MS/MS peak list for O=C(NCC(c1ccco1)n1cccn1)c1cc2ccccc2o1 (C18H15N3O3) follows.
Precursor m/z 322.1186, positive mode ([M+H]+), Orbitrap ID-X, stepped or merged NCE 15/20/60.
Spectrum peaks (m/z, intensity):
89.0382:9[C7H5+] 95.0125:4 136.0392:13[C7H6NO2+] 145.0281:100[C9H5O2+] 186.0549:4[C11H8NO2+] 211.0755:2 226.0865:2[C14H12NO2+] 254.0812:96[C15H12NO3+]
